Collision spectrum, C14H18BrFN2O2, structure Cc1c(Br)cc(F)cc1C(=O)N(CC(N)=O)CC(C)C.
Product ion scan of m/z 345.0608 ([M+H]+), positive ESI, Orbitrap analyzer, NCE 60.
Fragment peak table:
strong (>30%): 186.955 [C7H5BrF+] 214.950 [C8H5BrFO+]
medium (5-30%): 107.029 [C7H4F+] 108.037 [C7H5F+]
weak (<5%): 126.047 202.950 [C7H5BrFO+]
